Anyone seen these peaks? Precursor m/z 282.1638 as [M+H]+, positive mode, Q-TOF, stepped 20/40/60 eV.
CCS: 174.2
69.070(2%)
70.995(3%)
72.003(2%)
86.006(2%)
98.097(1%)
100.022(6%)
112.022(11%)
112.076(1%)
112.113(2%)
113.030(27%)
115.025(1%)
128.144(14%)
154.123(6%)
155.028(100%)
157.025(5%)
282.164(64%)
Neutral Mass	281.1562
Formula	C14H23N3OS
Fragments	155.028 C6H7N2OS+, 128.144 C8H18N+, 113.030 C5H7NS+, 112.022 C5H6NS+, 100.022 C4H6NS+
Rdbe	5
Smiles	n1cc(CNC(=O)N2CCC(C(C)C)CC2)sc1C
